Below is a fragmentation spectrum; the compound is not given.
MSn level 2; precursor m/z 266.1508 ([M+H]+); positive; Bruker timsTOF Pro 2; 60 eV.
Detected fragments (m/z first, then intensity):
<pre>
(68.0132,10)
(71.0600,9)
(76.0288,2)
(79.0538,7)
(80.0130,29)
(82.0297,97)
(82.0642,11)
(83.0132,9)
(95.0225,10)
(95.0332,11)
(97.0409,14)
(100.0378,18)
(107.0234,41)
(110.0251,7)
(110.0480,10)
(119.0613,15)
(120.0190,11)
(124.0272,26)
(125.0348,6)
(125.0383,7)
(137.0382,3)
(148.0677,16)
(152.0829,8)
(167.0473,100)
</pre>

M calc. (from [M+H]+): 266.1508 - 1.0073 = 265.1435 Da
Tolerance 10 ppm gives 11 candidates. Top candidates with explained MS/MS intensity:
C10H20FN3O4 -1.0 ppm, 59%
C13H19N3O3 +3.3 ppm, 88%
C11H16FN7 -6.0 ppm, 58%
C7H20N7O2P +7.2 ppm, 46%
Given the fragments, C13H19N3O3 is the most plausible formula (+3.3 ppm; RDBE 6).
Assigned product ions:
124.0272 C5H4N2O2+, loss of C8H16NO
107.0234 C5H3N2O+, loss of C8H17NO2
97.0409 C4H5N2O+, loss of C9H15NO2
82.0297 C4H4NO+, loss of C9H16N2O2
80.0130 C4H2NO+, loss of C9H18N2O2
Possible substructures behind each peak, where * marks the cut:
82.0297 *C(=O)N1CCC1*
80.0130 *C(=O)N1CCC1*
This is 4,6-dimethoxy-5-[2-(propan-2-yl)azetidine-1-carbonyl]pyrimidine (C13H19N3O3): COc1ncnc(OC)c1C(=O)N1CCC1C(C)C
